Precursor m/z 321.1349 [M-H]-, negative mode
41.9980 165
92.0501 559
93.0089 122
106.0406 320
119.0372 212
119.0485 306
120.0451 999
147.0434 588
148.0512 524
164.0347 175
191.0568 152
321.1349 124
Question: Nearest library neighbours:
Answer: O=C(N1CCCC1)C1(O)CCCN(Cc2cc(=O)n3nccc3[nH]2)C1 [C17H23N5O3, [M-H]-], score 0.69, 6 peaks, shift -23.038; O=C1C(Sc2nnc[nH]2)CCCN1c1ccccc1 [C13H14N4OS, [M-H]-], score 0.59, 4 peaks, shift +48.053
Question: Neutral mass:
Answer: 322.1430
Question: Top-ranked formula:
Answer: C18H18N4O2
Question: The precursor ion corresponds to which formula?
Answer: C18H17N4O2-
Question: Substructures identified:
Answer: amide, benzene ring, pyrrolidine, pyrazole, pyrimidine
Question: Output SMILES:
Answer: Cc1cc2[nH]c(=O)c(C(=O)N3CCC(c4ccccc4)C3)cn2n1
Question: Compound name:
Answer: 2-methyl-6-(3-phenylpyrrolidine-1-carbonyl)-4H,5H-pyrazolo[1,5-a]pyrimidin-5-one
Question: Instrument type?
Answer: Orbitrap ID-X
Question: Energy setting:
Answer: NCE 60
